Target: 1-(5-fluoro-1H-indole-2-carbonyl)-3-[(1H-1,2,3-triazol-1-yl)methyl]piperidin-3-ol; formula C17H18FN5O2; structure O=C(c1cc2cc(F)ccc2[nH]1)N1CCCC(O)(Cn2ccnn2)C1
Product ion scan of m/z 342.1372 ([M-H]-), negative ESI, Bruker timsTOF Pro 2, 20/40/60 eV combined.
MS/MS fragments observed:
# >30%
134.041 [C8H5FN-], 259.089 [C14H12FN2O2-], 273.105 [C15H14FN2O2-], 342.138 [C17H17FN5O2-]
# 5-30%
68.026 [C2H2N3-], 133.033 [C8H4FN-], 255.094 [C15H12FN2O-]
# <5%
113.027, 148.057, 243.095 [C14H12FN2O-], 324.128 [C17H15FN5O-]
CCS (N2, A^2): 176.5
